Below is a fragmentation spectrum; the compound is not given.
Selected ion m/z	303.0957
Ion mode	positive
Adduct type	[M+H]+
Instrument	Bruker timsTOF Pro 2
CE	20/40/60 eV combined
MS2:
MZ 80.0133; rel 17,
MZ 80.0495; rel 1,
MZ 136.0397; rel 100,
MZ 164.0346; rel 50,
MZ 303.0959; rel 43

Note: [M+H]+ assumed; M = 303.0957 - 1.0073 = 302.0884 Da.
Of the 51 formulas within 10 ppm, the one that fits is C13H13F3N2O3 (+2.0 ppm, RDBE 7).
Reading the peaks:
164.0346 C8H6NO3+, loss of C5H8F3N
136.0397 C7H6NO2+, loss of C6H8F3NO
80.0133 C4H2NO+, loss of C9H12F3NO2
These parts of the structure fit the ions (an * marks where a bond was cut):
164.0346 *C(=O)c1ccc2c(n1)OCCO2
136.0397 *c1ccc2c(n1)OCCO2
What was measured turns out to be O=C(c1ccc2c(n1)OCCO2)N1CCC(C(F)(F)F)C1, i.e. C13H13F3N2O3.
